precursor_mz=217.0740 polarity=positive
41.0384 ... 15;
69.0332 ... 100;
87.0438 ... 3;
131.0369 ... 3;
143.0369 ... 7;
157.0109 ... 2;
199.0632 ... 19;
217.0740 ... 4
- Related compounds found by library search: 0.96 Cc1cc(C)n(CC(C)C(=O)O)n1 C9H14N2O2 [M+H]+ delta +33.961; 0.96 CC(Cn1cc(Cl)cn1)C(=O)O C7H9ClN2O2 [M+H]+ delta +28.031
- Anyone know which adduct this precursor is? [M+H]+
- Which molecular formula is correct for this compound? C9H13ClN2O2
- What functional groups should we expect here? carboxylic acid, pyrazole, aryl chloride
- Assigned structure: Cc1nn(CC(C)C(=O)O)c(C)c1Cl
- Instrument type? Orbitrap ID-X
- CE: 30% (normalized)
